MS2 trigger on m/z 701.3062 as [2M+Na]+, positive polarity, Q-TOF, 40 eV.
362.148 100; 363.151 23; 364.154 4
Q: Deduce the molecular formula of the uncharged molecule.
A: C19H21N3O3
